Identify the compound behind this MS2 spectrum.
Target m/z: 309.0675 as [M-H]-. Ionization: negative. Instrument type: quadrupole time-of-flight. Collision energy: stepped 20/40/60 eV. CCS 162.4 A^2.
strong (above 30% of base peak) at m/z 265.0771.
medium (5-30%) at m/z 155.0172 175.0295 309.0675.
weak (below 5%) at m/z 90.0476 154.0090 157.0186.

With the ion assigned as [M-H]-, the free molecule has mass 309.0675 + 1.0073 = 310.0748.
Accurate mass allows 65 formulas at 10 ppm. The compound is C12H14N4O4S (+3.9 ppm, 8 rings plus double bonds).
How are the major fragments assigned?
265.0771 C11H13N4O2S-, loss of carbon dioxide (CO2)
175.0295 C4H7N4O2S-, loss of C8H6O2
155.0172 C7H7O2S-, loss of C5H6N4O2
Candidate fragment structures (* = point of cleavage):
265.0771 *c1ccc(S(=O)(=O)NCc2nncn2C)cc1C
175.0295 *S(=O)(=O)NCc1nncn1C
155.0172 *c1ccc(S(*)(=O)=O)cc1C
Formula C12H14N4O4S - structure S(=O)(=O)(NCc1nncn1C)c1ccc(C(=O)O)c(C)c1.
